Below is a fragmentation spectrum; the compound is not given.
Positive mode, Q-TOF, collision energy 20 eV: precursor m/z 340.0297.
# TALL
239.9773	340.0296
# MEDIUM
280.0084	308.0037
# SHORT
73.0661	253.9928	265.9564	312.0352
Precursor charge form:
[M+H]+
What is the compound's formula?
C13H14BrN3O3
Suggested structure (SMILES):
CCC(OC)C(=O)Nc1cc(-c2ccc(Br)o2)ncn1
